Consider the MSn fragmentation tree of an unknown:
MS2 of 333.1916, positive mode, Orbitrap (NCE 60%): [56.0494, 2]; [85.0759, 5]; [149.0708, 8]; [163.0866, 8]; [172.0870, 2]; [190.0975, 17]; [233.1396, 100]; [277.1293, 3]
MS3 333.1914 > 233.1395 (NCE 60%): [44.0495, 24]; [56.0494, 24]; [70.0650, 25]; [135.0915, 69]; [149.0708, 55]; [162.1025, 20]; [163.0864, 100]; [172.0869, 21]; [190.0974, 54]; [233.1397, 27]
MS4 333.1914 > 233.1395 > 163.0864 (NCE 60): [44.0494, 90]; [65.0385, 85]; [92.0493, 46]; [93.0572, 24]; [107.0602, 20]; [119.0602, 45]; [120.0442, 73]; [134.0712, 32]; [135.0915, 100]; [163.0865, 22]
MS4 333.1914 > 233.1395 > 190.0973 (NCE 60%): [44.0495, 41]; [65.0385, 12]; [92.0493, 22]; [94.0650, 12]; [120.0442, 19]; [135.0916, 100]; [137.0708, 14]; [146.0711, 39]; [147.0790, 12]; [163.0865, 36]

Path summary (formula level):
C17H25N4O3+ -(C5H8O2)-> C12H17N4O+ -(C2H5N)-> C10H12N3O+
ADDUCT: [M+H]+
FORMULA: C17H24N4O3
SMILES: CC1CC(=O)c2ncnc(N3CCN(C(=O)OC(C)(C)C)CC3)c21
